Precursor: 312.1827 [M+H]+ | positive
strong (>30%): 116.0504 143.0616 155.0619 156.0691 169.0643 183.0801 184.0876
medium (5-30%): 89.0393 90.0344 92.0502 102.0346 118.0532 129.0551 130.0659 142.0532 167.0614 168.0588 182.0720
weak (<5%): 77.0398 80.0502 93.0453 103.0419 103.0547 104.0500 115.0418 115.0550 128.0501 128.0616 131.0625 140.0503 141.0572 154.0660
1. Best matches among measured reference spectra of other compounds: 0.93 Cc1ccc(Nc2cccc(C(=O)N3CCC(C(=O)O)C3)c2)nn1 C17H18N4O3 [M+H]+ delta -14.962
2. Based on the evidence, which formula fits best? C17H21N5O
3. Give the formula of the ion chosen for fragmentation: C17H22N5O+
4. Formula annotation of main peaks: 184.0876 C11H10N3+, 156.0691 C10H8N2+, 143.0616 C9H7N2+
5. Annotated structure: Cc1ccc(Nc2cccc(C(=O)N3CCC(CN)C3)c2)nn1
6. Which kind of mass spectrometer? Bruker timsTOF Pro 2
7. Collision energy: 60 eV
8. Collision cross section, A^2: 172.4
